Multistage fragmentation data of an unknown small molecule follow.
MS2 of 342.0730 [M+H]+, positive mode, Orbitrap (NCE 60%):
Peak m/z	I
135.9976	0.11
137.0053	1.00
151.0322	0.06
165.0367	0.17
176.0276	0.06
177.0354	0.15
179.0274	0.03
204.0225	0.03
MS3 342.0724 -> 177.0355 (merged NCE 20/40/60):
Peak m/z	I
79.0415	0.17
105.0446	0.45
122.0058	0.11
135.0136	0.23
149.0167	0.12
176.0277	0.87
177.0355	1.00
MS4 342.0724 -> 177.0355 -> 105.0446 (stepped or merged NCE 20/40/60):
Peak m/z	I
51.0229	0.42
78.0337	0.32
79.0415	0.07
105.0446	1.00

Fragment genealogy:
C17H16N3OS2+ -(C9H9OS)-> C8H7N3S+
{"formula": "C17H15N3OS2", "smiles": "CCSc1ccc(C(=O)Nc2nc(-c3cccnc3)cs2)cc1", "name": "4-(ethylthio)-N-(4-(pyridin-3-yl)thiazol-2-yl)benzamide"}
